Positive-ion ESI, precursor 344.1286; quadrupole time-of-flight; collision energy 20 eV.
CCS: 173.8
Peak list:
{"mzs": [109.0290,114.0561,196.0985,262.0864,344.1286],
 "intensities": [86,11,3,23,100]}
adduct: [M+H]+
neutral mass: 343.1202
precursor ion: C14H22N3O5S+
fragments: 262.0864 C9H16N3O4S+; 109.0290 C6H5O2+
formula: C14H21N3O5S
rdbe: 6
groups: amide; sulfonamide; piperazine; morpholine; furan
smiles: O=C(c1occc1C)N1CCN(S(=O)(=O)N2CCOCC2)CC1
